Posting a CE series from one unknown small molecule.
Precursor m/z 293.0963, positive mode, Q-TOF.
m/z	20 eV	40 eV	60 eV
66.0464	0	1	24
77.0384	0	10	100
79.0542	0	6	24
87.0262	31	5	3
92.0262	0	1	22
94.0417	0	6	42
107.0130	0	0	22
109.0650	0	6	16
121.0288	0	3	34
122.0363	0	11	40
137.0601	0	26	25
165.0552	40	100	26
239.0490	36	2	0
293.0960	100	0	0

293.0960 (C14H17N2O3S+) is most intense at low collision energy but is overtaken by 77.0384 (C6H5+) at high collision energy.
Adduct: [M+H]+
Fragments: 239.0490 C10H11N2O3S+, 137.0601 C8H9O2+, 122.0363 C7H6O2+, 121.0288 C7H5O2+, 109.0650 C7H9O+, 94.0417 C6H6O+, 92.0262 C6H4O+, 87.0262 C4H7S+
Formula: C14H16N2O3S
Smiles: C=CCCSc1nnc(-c2ccc(OC)c(OC)c2)o1
